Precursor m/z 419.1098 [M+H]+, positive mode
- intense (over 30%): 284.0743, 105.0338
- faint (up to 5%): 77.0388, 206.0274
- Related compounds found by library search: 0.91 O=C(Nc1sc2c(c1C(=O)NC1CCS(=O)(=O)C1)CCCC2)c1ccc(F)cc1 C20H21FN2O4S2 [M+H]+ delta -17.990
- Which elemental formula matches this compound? C20H22N2O4S2
- Determine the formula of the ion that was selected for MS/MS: C20H23N2O4S2+
- For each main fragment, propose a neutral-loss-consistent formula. 284.0743 C16H14NO2S+, 105.0338 C7H5O+, 77.0388 C6H5+
- Which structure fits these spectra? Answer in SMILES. O=C(Nc1sc2c(c1C(=O)NC1CCS(=O)(=O)C1)CCCC2)c1ccccc1
- Which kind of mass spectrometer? Bruker timsTOF Pro 2
- Collision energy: 40 eV
- Collision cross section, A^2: 202.1
